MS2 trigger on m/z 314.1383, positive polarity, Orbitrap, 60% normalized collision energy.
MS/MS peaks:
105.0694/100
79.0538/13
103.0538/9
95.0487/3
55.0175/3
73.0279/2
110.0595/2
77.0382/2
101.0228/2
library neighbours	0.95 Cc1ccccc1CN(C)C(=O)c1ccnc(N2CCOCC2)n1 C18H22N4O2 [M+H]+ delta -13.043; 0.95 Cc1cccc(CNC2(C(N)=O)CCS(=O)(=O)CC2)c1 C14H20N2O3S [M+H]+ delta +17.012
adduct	[M+H]+
neutral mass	313.1314
formula	C18H19NO4
groups	carboxylic acid, amide, benzene ring
smiles	c1ccccc1CCOc1cccc(NC(=O)CCC(=O)O)c1
